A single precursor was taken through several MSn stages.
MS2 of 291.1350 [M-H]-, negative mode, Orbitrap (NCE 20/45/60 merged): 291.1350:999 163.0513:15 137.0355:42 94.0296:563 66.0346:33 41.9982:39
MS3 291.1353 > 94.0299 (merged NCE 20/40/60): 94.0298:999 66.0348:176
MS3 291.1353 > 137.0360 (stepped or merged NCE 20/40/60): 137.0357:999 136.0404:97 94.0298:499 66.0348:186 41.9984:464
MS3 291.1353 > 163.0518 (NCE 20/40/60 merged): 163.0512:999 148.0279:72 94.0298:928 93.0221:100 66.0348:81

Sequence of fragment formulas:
C15H19N2O4- -(C10H15NO3)-> C5H4NO-
C15H19N2O4- -(C9H14O2)-> C6H5N2O2-
C15H19N2O4- -(C7H12O2)-> C8H7N2O2-
Composition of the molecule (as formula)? C15H20N2O4
Report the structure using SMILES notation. O=C(NC1CCOC2(CCOCC2)C1)c1cncc(O)c1
